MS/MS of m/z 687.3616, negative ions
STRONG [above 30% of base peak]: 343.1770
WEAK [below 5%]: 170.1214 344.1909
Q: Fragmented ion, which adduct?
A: [2M-H]-
Q: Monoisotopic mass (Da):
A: 344.1848
Q: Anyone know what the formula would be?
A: C18H24N4O3
Q: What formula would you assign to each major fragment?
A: 343.1770 C18H23N4O3-
Q: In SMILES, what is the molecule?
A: CCC(CO)NC(=O)C1CCCN(C(=O)c2ccc3[nH]ncc3c2)C1
Q: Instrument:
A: Bruker timsTOF Pro 2
Q: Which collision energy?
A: 40 eV
Q: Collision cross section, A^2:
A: 259.2
